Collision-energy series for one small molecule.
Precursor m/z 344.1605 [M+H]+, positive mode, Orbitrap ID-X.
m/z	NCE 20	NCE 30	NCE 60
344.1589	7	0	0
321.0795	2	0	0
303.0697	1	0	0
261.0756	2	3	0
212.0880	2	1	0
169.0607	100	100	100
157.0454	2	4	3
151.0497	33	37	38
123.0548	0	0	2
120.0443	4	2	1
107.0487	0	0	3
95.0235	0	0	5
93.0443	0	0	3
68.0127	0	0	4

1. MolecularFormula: C18H21N3O4
2. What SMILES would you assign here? CCCCOC(=O)c1ccc(NC(=O)c2cc3n(n2)CCCO3)cc1
